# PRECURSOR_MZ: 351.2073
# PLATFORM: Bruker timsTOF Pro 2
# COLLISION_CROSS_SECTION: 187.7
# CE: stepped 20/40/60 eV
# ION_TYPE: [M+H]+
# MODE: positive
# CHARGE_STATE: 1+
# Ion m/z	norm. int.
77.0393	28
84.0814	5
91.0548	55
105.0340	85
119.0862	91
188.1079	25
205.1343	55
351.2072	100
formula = C22H26N2O2
precursor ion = C22H27N2O2+
fragments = 205.1343 C12H17N2O+; 188.1079 C12H14NO+; 119.0862 C9H11+; 105.0340 C7H5O+; 77.0393 C6H5+
smiles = CC(C)(C(=O)NC1CCN(C(=O)c2ccccc2)CC1)c1ccccc1
